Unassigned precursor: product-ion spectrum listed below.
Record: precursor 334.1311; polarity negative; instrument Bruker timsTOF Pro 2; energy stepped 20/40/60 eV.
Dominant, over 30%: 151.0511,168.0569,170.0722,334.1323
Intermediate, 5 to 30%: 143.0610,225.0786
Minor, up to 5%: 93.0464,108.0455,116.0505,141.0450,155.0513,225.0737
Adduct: [M-H]-
Neutral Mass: 335.1382
Precursor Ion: C18H16N5O2-
Fragments: 225.0786 C12H9N4O-; 170.0722 C10H8N3-; 168.0569 C10H6N3-; 151.0511 C7H7N2O2-; 143.0610 C9H7N2-
Formula: C18H17N5O2
Rdbe: 13
Groups: amide, pyridine, imidazole
Smiles: O=C(c1cnc(C2CC2)o1)N1CCc2nc[nH]c2C1c1cccnc1
